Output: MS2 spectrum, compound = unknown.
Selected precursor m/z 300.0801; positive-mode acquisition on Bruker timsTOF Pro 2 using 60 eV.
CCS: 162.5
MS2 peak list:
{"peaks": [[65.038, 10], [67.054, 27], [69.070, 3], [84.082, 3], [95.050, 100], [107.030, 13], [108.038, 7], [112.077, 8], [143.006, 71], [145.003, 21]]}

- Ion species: [M+H]+
- m/z 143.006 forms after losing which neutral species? C7H11NO3
- Formula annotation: C14H15ClFNO3
- Double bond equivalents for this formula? 7
- Give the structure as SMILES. c1(F)ccc(CC(=O)NC2CCCC2C(=O)O)c(Cl)c1
